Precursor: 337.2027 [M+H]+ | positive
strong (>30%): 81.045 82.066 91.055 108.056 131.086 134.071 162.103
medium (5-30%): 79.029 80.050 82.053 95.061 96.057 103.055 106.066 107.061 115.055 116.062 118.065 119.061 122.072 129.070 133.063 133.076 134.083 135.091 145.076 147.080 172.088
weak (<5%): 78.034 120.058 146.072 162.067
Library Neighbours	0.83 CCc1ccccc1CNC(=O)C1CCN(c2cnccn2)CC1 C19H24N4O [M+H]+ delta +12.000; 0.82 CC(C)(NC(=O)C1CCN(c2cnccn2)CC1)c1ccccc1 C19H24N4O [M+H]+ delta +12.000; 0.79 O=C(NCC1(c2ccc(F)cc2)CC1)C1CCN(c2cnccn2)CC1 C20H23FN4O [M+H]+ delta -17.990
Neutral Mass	336.1950
Formula	C20H24N4O
Fragments	131.086 C10H11+, 108.056 C5H6N3+, 91.055 C7H7+
Diagnostic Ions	91.055 = benzyl/tropylium
Rdbe	11
Groups	amide; benzene ring; piperidine
Smiles	O=C(NC1CCc2ccccc2C1)C1CCN(c2cnccn2)CC1
Instrument	Bruker timsTOF Pro 2
Collision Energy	60 eV
Ccs	181.4
